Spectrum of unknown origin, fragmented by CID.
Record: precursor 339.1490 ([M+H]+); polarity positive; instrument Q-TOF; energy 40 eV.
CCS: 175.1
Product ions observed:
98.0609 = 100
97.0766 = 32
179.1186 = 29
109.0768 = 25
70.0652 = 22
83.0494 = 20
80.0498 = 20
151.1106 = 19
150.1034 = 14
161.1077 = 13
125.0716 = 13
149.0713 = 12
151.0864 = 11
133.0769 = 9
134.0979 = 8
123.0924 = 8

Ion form [M+H]+; neutral M computed as 339.1490 - 1.0073 = 338.1417.
Filtering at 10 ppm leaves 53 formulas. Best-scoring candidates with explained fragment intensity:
C15H19F5N2O -0.1 ppm, 100%
C23H18N2O -0.6 ppm, 100%
C15H22N4O3S +1.4 ppm, 100%
Coverage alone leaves C15H22N4O3S and C23H18N2O tied. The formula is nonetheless C15H22N4O3S (+1.4 ppm, RDBE 7).
Fragment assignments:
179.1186 C10H15N2O+, loss of C5H8N2O2S
109.0768 C6H9N2+, loss of C9H14N2O3S
98.0609 C5H8NO+, loss of C10H15N3O2S
97.0766 C5H9N2+, loss of C10H14N2O3S
83.0494 C5H7O+, loss of C10H16N4O2S
80.0498 C5H6N+, loss of C10H17N3O3S
70.0652 C4H8N+, loss of C11H15N3O3S
Here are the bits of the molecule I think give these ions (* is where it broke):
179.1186 *C1CCCOC1c1cnn(CC)c1
109.0768 *C(*)c1cnn(CC)c1
98.0609 *NC1CCCOC1*
97.0766 *c1cnn(CC)c1
Record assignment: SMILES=CCn1cc(C2OCCCC2NS(=O)(=O)CC2(C#N)CC2)cn1; formula=C15H22N4O3S
